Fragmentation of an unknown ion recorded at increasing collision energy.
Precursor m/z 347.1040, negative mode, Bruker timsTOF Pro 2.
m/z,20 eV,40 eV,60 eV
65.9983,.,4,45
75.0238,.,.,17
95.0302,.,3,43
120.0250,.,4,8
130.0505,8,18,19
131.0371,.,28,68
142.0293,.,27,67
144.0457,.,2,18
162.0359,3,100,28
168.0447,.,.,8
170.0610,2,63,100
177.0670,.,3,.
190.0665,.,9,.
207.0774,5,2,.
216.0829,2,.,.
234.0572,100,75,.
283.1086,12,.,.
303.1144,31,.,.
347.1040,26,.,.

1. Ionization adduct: [M-H]-
2. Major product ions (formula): 303.1144 C16H16FN2O3-; 283.1086 C16H15N2O3-; 170.0610 C11H8NO-; 162.0359 C9H5FNO-; 144.0457 C9H6NO-; 142.0293 C9H4NO-; 130.0505 C5H8NO3-; 95.0302 C6H4F-
3. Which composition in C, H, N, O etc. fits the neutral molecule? C17H17FN2O5
4. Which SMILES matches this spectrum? O=C(O)C1COCCN1C(=O)CCc1ncc(-c2ccccc2F)o1
